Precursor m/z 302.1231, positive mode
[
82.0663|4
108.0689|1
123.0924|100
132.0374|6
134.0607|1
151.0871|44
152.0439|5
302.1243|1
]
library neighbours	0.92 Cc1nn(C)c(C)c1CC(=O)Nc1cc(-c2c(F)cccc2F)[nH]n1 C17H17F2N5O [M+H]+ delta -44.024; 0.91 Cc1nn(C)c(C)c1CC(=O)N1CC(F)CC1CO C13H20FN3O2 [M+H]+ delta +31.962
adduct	[M+H]+
neutral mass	301.1150
candidate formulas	C13H19NO7 (-1.1 ppm), C12H14F3N5O (+2.6 ppm), C17H19NO2S (+7.2 ppm), C11H24FNO3S2 (-7.8 ppm); 33 CHNOPSFCl formulas within 10 ppm
formula	C12H14F3N5O
precursor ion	C12H15F3N5O+
fragments	152.0439 C4H5F3N3+; 151.0871 C8H11N2O+
groups	amide, pyrazole, trifluoromethyl
smiles	Cc1nn(C)c(C)c1CC(=O)Nc1cc(C(F)(F)F)n[nH]1
instrument	Bruker timsTOF Pro 2
collision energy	40 eV
ccs	172.6
